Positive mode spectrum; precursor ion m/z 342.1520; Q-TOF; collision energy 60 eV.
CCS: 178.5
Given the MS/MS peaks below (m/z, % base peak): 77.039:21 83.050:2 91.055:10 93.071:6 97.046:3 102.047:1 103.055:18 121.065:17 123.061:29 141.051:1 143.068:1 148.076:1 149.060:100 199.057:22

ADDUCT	[M+H]+
FORMULA	C17H21F2NO4
SMILES	Cc1cc(C(=O)N2CCOCC23CCOC3)cc(C)c1OC(F)F
